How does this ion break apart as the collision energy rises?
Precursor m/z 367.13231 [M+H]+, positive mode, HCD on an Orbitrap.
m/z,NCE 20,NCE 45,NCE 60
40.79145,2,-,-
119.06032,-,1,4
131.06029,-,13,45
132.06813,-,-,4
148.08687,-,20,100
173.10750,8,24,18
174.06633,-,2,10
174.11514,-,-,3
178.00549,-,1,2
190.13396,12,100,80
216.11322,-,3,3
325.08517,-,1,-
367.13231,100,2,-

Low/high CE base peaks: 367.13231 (C20H20ClN4O+) / 148.08687 (C8H10N3+).
Q: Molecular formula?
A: C20H19ClN4O
Q: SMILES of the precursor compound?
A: CCCn1cnc2cc(CNC(=O)c3cc4cc(Cl)ccc4[nH]3)ccc21
Q: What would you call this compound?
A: 5-CHLORO-N-[(1-PROPYL-1H-1,3-BENZODIAZOL-5-YL)METHYL]-1H-INDOLE-2-CARBOXAMIDE
